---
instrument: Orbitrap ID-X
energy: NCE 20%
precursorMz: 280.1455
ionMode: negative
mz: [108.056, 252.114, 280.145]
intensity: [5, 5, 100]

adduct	[M-H]-
formula	C17H19N3O
rdbe	10
smiles	Cc1ncc(NC(=O)C2(Cc3ccccc3)CCC2)cn1
